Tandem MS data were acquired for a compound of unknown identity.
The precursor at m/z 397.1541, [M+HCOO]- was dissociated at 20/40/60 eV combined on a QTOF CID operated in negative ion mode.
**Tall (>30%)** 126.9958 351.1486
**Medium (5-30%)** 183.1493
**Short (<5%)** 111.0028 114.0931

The [M+HCOO]- assignment implies a neutral mass of 397.1541 - 44.9982 = 352.1559 Da.
59 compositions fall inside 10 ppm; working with C18H25ClN2O3 (+1.5 ppm; RDBE 7).
Product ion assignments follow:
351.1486 C18H24ClN2O3-, loss of formic acid from the adduct (CH2O2)
183.1493 C10H19N2O-, loss of C9H7ClO4
126.9958 C6H4ClO-, loss of C13H22N2O4
114.0931 C6H12NO-, loss of C13H14ClNO4
Parts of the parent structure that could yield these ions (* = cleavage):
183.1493 *N1CCCC(C(=O)NCC(C)C)C1
126.9958 *Oc1ccc(Cl)cc1
114.0931 *C(*)C(=O)NCC(C)C
Solution: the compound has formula C18H25ClN2O3 and SMILES CC(C)CNC(=O)C1CCCN(C(=O)COc2ccc(Cl)cc2)C1.
